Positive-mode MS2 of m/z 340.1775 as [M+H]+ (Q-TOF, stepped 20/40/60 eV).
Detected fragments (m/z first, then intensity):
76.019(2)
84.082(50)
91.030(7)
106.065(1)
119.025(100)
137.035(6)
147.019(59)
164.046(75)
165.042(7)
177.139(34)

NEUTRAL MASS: 339.1695
PRECURSOR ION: C18H22N5O2+
FRAGMENTS: 177.139 C11H17N2+; 164.046 C7H6N3O2+; 147.019 C7H3N2O2+; 119.025 C6H3N2O+; 84.082 C5H10N+
DIAGNOSTIC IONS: 84.082 = tetrahydropyridinium (piperidine type)
FORMULA: C18H21N5O2
RDBE: 11
GROUPS: amide; aniline nitrogen; urea; benzene ring; pyridine; piperidine
SMILES: O=C(Nc1ccc(C(N)=O)nc1)N1CCCC(Nc2ccccc2)C1
